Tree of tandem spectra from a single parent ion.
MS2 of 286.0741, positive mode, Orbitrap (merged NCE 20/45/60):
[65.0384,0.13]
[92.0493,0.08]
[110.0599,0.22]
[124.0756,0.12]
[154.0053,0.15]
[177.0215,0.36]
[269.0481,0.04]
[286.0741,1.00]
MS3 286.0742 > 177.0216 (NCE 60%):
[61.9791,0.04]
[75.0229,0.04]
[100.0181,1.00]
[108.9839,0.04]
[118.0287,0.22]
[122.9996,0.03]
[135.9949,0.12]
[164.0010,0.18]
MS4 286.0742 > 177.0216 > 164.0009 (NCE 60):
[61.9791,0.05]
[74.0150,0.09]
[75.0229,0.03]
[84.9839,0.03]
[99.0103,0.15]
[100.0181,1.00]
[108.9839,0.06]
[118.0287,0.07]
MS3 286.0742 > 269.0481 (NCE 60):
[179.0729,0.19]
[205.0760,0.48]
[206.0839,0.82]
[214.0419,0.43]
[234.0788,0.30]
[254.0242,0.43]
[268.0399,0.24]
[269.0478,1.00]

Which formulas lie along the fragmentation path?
C15H13ClN3O+ -(C6H7NO)-> C9H6ClN2+
C15H13ClN3O+ -(H3N)-> C15H10ClN2O+
Adduct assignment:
[M+H]+
What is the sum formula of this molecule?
C15H12ClN3O
Annotated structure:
Cc1ccc(-n2c(C)nc3cc(Cl)ccc3c2=O)nc1
